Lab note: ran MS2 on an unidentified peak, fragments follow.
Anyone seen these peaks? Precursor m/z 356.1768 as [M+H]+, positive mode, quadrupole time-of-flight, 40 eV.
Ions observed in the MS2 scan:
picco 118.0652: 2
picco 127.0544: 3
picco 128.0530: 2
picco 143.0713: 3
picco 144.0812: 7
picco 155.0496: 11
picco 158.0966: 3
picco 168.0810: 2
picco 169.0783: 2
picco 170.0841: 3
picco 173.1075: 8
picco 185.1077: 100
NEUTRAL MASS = 355.1685
PRECURSOR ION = C23H22N3O+
FRAGMENTS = 185.1077 C12H13N2+; 173.1075 C11H13N2+; 155.0496 C11H7O+
FORMULA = C23H21N3O
GROUPS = amide, benzene ring, pyrazole
SMILES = Cc1nn(-c2ccccc2)c(C)c1CNC(=O)c1cccc2ccccc12
